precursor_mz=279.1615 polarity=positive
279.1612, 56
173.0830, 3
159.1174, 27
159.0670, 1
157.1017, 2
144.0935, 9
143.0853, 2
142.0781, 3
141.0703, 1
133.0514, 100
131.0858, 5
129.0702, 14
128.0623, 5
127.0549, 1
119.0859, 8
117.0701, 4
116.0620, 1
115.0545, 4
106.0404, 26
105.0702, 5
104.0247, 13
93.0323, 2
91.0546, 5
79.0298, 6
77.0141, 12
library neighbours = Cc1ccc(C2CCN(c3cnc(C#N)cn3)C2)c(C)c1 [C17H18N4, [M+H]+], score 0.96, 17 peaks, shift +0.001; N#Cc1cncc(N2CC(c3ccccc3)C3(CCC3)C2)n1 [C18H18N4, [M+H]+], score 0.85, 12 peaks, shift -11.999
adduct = [M+H]+
candidate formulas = C14H27FS2 (+1.4 ppm), C17H18N4 (+3.9 ppm), C13H24ClFN2O (-6.8 ppm), C16H22O4 (+8.7 ppm), C15H28Cl2 (-9.3 ppm); 16 CHNOPSFCl formulas within 10 ppm
formula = C17H18N4
precursor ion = C17H19N4+
fragments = 159.1174 C12H15+; 144.0935 C11H12+; 133.0514 C6H5N4+; 129.0702 C10H9+; 119.0859 C9H11+; 106.0404 C5H4N3+; 104.0247 C5H2N3+; 77.0141 C4HN2+
smiles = Cc1cc(C)cc(C2CCN(c3cnc(C#N)cn3)C2)c1
instrument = Bruker timsTOF Pro 2
collision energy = 20/40/60 eV combined
